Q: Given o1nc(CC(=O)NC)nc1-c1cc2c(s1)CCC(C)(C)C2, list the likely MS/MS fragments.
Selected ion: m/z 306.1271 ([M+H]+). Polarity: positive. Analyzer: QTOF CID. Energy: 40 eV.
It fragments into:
```text
97.011:0.03 <C5H5S+>
140.046:0.04 <C5H6N3O2+>
161.029:0.02
179.028:0.03 <C8H7N2OS+>
191.028:0.05 <C9H7N2OS+>
193.069:1.00
195.066:0.06
217.093:0.13
247.090:0.04 <C13H15N2OS+>
249.106:0.05 <C13H17N2OS+>
288.117:0.06 <C15H18N3OS+>
```
CCS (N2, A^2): 174.7
